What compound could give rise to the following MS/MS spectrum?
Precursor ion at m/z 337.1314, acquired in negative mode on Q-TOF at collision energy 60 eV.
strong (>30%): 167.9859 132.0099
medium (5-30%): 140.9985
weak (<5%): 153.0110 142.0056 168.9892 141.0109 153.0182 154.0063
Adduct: [M-H]-
Formula: C17H23ClN2O3
Smiles: CN(C(=O)Nc1cc(Cl)ccc1OCC1CCOC1)C1CCC1
Name: 1-{5-chloro-2-[(oxolan-3-yl)methoxy]phenyl}-3-cyclobutyl-3-methylurea
